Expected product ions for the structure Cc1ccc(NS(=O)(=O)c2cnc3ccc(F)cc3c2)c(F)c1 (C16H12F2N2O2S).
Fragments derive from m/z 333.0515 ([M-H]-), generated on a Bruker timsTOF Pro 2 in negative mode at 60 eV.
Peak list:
103.0427 | 18,
104.0510 | 18,
123.0493 | 6,
124.0569 | 100,
134.0416 | 15,
146.0405 | 4,
162.0355 | 11,
233.0507 | 3,
234.0590 | 3,
247.0677 | 4,
248.0747 | 11,
249.0835 | 17,
267.0744 | 11
